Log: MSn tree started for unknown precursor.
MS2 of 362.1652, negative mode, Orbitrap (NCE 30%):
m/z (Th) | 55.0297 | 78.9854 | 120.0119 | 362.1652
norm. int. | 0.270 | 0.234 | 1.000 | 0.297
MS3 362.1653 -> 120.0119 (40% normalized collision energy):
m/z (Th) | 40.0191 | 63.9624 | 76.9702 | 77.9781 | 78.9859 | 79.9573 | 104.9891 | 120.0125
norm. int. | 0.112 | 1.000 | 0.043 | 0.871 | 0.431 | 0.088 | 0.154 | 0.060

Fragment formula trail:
C17H24N5O2S- -(C14H18N4)-> C3H6NO2S-
1. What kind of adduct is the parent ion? [M-H]-
2. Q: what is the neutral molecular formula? C17H25N5O2S
3. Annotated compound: N-(1-{4-methyl-5-[3-(4-methylphenyl)pyrrolidin-1-yl]-4H-1,2,4-triazol-3-yl}ethyl)methanesulfonamide
4. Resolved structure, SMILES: C(C)(NS(C)(=O)=O)c1nnc(N2CCC(c3ccc(C)cc3)C2)n1C
